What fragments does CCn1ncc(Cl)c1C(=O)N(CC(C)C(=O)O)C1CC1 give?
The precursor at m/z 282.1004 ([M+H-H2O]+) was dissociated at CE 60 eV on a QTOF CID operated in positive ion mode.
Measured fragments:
tall [>30%]: [128.986 [C4H2ClN2O+]]
medium [5-30%]: [72.984; 73.980]
CCS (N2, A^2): 156.3
